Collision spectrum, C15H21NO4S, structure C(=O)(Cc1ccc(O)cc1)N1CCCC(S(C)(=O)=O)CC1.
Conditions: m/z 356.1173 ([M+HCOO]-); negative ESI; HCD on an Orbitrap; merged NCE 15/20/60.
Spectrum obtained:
peak|m/e|Rel. Int.
1|44.998|7
2|63.962|22
3|78.985|52
4|310.112|100
